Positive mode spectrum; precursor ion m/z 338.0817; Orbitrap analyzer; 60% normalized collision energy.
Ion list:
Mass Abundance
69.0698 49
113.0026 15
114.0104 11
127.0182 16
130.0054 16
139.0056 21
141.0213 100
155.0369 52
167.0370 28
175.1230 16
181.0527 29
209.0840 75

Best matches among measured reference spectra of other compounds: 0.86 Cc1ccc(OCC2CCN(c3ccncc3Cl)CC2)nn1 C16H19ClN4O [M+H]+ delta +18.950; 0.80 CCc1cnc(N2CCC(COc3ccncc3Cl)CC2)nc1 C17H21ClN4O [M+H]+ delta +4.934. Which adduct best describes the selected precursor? [M+H]+. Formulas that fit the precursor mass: C15H11N7OS (-0.5 ppm), C16H17Cl2N3O (-1.3 ppm), C12H20NO6PS (-1.4 ppm), C14H12F5NO3 (+2.0 ppm); 45 CHNOPSFCl formulas within 5 ppm. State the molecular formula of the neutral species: C16H17Cl2N3O. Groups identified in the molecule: pyridine, piperidine, aryl chloride. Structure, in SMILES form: c1(OCC2CCN(c3ccncc3Cl)CC2)ccncc1Cl.
